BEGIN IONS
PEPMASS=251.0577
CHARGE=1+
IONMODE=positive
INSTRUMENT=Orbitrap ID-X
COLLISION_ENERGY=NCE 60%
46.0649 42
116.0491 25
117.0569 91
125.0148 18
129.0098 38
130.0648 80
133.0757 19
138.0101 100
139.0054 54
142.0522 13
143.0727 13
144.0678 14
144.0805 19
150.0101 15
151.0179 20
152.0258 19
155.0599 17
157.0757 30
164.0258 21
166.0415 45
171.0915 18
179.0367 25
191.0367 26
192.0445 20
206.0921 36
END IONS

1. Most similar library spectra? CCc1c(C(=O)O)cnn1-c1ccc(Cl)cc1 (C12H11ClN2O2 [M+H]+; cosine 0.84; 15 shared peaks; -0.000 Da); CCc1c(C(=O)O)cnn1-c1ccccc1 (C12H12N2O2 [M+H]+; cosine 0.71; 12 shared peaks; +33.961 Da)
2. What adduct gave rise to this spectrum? [M+H]+
3. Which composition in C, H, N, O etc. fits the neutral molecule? C12H11ClN2O2
4. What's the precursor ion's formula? C12H12ClN2O2+
5. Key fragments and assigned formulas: 191.0367 C10H8ClN2+, 179.0367 C9H8ClN2+, 157.0757 C10H9N2+
6. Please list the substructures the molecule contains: carboxylic acid, benzene ring, pyrazole, aryl chloride
7. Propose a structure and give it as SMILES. CCc1c(C(=O)O)cnn1-c1ccccc1Cl
8. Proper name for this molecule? 1-(2-chlorophenyl)-5-ethyl-1H-pyrazole-4-carboxylic acid
